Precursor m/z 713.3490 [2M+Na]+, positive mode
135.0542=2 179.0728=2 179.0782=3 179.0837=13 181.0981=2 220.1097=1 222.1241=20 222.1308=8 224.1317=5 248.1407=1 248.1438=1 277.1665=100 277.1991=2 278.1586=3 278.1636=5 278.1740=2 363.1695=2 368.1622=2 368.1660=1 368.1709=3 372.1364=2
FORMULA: C17H23N5O3
PRECURSOR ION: C34H46N10NaO6+
FRAGMENTS: 277.1665 C14H21N4O2+, 222.1241 C11H16N3O2+
SMILES: CC1Cc2c(C(=O)N3CCN(Cc4ccon4)CC3)n[nH]c2C(C)O1
INSTRUMENT: Bruker timsTOF Pro 2
COLLISION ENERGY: 60 eV
CCS: 263.8
